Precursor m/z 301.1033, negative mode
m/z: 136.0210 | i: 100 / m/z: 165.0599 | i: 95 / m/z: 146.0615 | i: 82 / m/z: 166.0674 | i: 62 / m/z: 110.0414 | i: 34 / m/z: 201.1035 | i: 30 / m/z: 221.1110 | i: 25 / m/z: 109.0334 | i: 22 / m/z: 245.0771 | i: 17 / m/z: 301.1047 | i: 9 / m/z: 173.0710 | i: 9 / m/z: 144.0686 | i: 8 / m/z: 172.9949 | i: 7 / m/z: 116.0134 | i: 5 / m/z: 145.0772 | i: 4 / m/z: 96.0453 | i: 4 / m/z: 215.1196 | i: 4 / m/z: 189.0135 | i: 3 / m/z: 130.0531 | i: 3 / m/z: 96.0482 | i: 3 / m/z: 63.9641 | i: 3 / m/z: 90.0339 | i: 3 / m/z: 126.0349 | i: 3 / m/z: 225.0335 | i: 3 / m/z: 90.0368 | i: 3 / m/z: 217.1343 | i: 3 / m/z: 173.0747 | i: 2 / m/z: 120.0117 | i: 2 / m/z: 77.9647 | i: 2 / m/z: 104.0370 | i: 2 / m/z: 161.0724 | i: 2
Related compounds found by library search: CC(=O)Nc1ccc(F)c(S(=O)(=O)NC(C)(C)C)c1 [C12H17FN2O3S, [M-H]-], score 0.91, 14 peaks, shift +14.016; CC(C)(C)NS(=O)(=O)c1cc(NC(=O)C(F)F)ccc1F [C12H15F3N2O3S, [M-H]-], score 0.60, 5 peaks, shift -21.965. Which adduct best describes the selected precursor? [M-H]-. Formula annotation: C13H19FN2O3S. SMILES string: CCC(=O)Nc1ccc(F)c(S(=O)(=O)NC(C)(C)C)c1. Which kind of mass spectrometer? Bruker timsTOF Pro 2. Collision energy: 40 eV. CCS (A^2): 169.2.
